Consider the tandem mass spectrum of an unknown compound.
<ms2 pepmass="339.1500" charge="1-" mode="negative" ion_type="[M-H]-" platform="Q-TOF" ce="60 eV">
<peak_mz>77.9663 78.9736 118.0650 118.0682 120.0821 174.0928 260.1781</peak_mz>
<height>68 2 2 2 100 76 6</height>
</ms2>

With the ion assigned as [M-H]-, the free molecule has mass 339.1500 + 1.0073 = 340.1573.
With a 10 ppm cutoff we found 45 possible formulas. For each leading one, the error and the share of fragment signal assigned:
C15H24N4O3S +1.1 ppm, 100%
C9H25N8O2PS +4.1 ppm, 100%
C11H23F2N6O2P -4.5 ppm, 100%
C15H24N4O3S and C9H25N8O2PS explain the fragments about equally well. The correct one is C15H24N4O3S (+1.1 ppm, RDBE 6).
Given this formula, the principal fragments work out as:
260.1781 C15H22N3O-, loss of HNO2S
174.0928 C11H12NO-, loss of C4H11N3O2S
120.0821 C8H10N-, loss of C7H13N3O3S
77.9663 NO2S-, loss of C15H23N3O
Fragment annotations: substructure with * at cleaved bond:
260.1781 *N1CCN(C(C)C(=O)Nc2ccc(C)c(C)c2)CC1
174.0928 *C(C)C(=O)Nc1ccc(C)c(C)c1
120.0821 *Nc1ccc(C)c(C)c1
77.9663 *S(N)(=O)=O
Spectrum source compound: Cc1ccc(NC(=O)C(C)N2CCN(S(N)(=O)=O)CC2)cc1C, C15H24N4O3S.
Caveat: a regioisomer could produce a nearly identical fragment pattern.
